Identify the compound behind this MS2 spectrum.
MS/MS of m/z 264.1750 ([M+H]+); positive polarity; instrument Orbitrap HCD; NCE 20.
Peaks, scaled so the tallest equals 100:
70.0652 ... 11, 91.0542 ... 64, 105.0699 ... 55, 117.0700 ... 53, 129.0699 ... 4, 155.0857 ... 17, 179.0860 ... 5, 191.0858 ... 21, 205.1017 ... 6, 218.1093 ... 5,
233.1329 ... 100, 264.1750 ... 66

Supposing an [M+H]+ ion, M works out to 264.1750 - 1.0073 = 263.1677 Da.
Accurate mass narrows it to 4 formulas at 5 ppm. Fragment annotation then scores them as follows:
C19H21N +1.2 ppm, 100%
C9H19F2N7 +2.7 ppm, 46%
C16H22FNO -3.1 ppm, 55%
Formula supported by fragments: C19H21N, +1.2 ppm, RDBE 10.
Here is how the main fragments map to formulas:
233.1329 C18H17+, loss of methylamine (CH5N)
218.1093 C17H14+, loss of C2H8N
205.1017 C16H13+, loss of C3H9N
191.0858 C15H11+, loss of C4H11N
155.0857 C12H11+, loss of C7H11N
117.0700 C9H9+, loss of C10H13N
105.0699 C8H9+, loss of C11H13N
91.0542 C7H7+, loss of C12H15N; benzyl/tropylium
70.0652 C4H8N+, loss of C15H14
Top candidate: nortriptyline, C19H21N, SMILES CNCCC=C1c2ccccc2CCc2ccccc21
Which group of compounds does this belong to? Dibenzocycloheptenes
